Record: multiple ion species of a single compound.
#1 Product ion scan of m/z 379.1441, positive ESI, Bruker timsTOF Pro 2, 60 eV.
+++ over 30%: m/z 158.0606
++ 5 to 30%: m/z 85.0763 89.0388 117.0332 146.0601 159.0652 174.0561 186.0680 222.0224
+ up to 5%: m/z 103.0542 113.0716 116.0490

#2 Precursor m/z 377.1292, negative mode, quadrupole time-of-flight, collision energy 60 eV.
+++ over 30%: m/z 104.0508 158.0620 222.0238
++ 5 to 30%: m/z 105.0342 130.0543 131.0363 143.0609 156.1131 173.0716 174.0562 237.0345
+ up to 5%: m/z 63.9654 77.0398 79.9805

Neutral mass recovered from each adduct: 378.1368 from 379.1441 as [M+H]+; 378.1365 from 377.1292 as [M-H]-.
Top-ranked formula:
C17H22N4O4S
Assigned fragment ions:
from the [M-H]- precursor, 237.0345 C10H9N2O3S-, 222.0238 C10H8NO3S-, 158.0620 C10H8NO-, 156.1131 C7H14N3O-, 77.0398 C6H5-
SMILES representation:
C(CNS(=O)(=O)c1ccc(-c2coc(C)n2)cc1)CN1CCNC(=O)C1
